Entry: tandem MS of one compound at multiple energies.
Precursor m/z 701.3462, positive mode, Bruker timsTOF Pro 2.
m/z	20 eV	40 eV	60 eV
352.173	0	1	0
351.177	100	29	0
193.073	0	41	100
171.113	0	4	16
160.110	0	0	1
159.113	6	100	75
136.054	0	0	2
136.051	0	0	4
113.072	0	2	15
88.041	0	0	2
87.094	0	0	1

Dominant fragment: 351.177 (C15H23N6O4+) at low energy, 193.073 (C8H9N4O2+) at high energy.
1. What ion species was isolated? [2M+H]+
2. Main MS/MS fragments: 351.177 C15H23N6O4+, 193.073 C8H9N4O2+, 171.113 C8H15N2O2+, 159.113 C7H15N2O2+, 113.072 C5H9N2O+
3. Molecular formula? C15H22N6O4
4. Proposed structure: CCOC(=O)N1CCN(Cc2nc3c([nH]2)c(=O)n(C)c(=O)n3C)CC1
